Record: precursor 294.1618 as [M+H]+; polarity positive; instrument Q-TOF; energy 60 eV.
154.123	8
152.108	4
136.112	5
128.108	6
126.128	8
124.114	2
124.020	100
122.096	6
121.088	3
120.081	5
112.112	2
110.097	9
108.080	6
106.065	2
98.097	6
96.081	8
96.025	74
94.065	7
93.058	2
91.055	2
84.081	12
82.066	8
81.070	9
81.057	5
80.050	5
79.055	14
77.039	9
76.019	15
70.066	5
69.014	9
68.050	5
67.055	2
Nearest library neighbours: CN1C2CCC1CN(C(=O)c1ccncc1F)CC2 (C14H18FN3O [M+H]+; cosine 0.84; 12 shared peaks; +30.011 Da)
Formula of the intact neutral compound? C15H20FN3O2
Parent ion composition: C15H21FN3O2+
Main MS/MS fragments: 126.128 C8H16N+; 124.020 C6H3FNO+; 110.097 C7H12N+; 96.025 C5H3FN+; 84.081 C5H10N+; 81.070 C6H9+; 79.055 C6H7+; 76.019 C5H2N+
Diagnostic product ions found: 84.081 = tetrahydropyridinium (piperidine type)
Assigned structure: O=C(NCC1CN2CCCCC2CO1)c1ccncc1F
